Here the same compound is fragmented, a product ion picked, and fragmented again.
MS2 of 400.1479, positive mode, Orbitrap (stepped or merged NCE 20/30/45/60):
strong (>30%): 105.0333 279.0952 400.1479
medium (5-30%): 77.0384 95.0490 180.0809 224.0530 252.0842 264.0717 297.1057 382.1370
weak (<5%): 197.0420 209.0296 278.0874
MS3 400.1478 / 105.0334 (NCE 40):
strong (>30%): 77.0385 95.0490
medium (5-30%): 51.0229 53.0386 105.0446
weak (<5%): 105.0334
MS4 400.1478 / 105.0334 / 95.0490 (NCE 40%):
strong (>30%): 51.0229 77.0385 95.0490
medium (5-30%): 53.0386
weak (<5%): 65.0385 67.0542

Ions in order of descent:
C24H22N3OS+, minus C17H17N3S gives C7H5O+
Fragmented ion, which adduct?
[M+H]+
So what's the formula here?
C24H21N3OS
SMILES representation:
CCc1nc(-c2cccc(C)c2)c(-c2ccnc(NC(=O)c3ccccc3)c2)s1
